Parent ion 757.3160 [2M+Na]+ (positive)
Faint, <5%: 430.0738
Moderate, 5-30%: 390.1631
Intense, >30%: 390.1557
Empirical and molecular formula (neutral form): C19H21N5O3
Which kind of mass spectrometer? Bruker timsTOF Pro 2
Collision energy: 20 eV
